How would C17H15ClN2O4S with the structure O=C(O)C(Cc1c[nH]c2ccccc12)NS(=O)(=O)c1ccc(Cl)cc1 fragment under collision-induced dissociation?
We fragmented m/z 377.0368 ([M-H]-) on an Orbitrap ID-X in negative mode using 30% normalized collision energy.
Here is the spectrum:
{"mz": [142.066,174.962,186.056,189.973],
 "rel_int": [58,1000,33,131]}
